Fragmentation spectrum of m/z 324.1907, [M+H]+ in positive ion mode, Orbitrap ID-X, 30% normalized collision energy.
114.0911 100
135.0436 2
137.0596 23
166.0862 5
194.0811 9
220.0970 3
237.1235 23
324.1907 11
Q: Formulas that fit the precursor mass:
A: C10H26N7O3P (-0.2 ppm), C17H26FN3S (+0.9 ppm), C15H28F2NO2P (+2.6 ppm), C16H25N3O4 (-3.4 ppm), C12H21N9O2 (+5.0 ppm); 11 CHNOPSFCl formulas within 5 ppm
Q: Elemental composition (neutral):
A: C16H25N3O4
Q: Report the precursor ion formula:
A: C16H26N3O4+
Q: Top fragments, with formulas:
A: 237.1235 C12H17N2O3+, 220.0970 C12H14NO3+, 194.0811 C10H12NO3+, 166.0862 C9H12NO2+, 137.0596 C8H9O2+, 114.0911 C6H12NO+
Q: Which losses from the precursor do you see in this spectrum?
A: C4H9NO (morpholine) to 237.1235
Q: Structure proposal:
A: COc1cccc(CNCCN2CCOCC2)c1OCC(N)=O
